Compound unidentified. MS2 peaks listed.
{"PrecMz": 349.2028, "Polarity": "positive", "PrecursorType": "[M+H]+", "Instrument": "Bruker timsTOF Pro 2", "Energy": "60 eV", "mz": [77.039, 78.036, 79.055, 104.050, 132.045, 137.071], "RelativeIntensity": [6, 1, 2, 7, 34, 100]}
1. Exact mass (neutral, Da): 348.1950
2. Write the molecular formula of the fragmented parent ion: C21H25N4O+
3. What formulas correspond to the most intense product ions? 137.071 C7H9N2O+, 132.045 C8H6NO+, 104.050 C7H6N+, 77.039 C6H5+
4. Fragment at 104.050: C7H6N+
5. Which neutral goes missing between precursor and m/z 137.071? C14H16N2
6. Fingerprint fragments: 77.039 = phenyl
7. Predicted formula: C21H24N4O
8. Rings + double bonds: 12
9. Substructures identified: amide, aniline nitrogen, benzene ring, pyrazole
10. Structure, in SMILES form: c1(C(=O)Nc2ccccc2CN(C)c2ccccc2)c(C)nn(C)c1C
